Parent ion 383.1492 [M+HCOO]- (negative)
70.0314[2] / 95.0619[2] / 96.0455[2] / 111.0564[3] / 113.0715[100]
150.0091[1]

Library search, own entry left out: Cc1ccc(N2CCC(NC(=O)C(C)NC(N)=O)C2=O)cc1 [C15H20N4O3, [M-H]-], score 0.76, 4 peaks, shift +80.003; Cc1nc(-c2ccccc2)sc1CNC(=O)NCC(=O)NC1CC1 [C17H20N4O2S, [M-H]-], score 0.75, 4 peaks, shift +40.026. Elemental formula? C16H23ClN4O2. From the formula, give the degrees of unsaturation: 7. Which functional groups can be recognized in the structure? lactam, tertiary amine, urea, benzene ring, aryl chloride. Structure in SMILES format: CN(C)C(CNC(=O)N1CCNC(=O)CC1)c1ccc(Cl)cc1. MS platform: Bruker timsTOF Pro 2. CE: 60 eV. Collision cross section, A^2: 189.1.
